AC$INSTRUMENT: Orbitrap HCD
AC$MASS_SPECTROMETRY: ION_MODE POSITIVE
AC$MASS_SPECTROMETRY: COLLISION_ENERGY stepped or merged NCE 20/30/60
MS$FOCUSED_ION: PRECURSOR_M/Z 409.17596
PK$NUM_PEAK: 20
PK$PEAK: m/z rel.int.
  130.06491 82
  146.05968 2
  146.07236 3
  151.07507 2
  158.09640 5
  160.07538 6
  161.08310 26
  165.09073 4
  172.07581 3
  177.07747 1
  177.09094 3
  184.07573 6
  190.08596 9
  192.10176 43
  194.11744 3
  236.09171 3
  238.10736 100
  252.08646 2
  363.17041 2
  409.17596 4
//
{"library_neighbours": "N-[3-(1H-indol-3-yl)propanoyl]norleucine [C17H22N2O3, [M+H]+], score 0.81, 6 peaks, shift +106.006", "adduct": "[M+H]+", "formula": "C23H24N2O5", "precursor_ion": "C23H25N2O5+", "fragments": "238.10736 C12H16NO4+, 192.10176 C11H14NO2+, 190.08596 C11H12NO2+, 184.07573 C12H10NO+, 165.09073 C10H13O2+, 161.08310 C10H11NO+, 160.07538 C10H10NO+, 130.06491 C9H8N+", "class": "Organoheterocyclic compounds > Indoles and derivatives > Tryptamines and derivatives", "smiles": "COc1cc2c(cc1OC)CN(C(=O)CCc1c[nH]c3ccccc13)C(C(=O)O)C2"}
